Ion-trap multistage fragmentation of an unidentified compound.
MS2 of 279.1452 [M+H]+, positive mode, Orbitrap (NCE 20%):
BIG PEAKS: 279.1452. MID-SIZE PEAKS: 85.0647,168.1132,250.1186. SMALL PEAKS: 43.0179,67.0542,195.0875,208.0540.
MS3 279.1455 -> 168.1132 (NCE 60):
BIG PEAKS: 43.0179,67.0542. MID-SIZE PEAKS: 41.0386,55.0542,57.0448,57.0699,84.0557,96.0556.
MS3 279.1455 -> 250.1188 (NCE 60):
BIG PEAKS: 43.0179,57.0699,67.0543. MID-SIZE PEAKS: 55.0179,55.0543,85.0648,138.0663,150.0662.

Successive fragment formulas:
C13H19N4O3+ -(C5H5NO2)-> C8H14N3O+
C13H19N4O3+ -(CH3N)-> C12H16N3O3+
{"formula": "C13H18N4O3", "smiles": "O1CCCC1Cn1cc(NC(=O)C2CNC(=O)C2)cn1"}
